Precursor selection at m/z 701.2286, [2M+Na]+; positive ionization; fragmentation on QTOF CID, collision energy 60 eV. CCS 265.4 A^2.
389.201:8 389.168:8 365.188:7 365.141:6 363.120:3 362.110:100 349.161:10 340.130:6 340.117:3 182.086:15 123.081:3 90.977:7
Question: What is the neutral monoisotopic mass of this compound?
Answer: 339.1195
Question: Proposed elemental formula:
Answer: C16H16F3N3O2
Question: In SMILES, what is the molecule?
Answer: C1CCCCCN1C(=O)c1ccc(-c2noc(C(F)(F)F)n2)cc1
